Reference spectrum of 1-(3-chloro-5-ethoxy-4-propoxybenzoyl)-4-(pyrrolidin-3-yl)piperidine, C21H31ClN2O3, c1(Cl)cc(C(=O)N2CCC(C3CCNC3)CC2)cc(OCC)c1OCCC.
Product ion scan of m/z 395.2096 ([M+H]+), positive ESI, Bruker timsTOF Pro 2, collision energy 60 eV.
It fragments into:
**Minor [below 5%]** 79.0186 [C5H3O+]
**Intermediate [5-30%]** 107.0136, 114.9954, 142.9905, 199.0167 [C9H8ClO3+]
**Dominant [above 30% of base peak]** 170.9856
CCS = 203.5
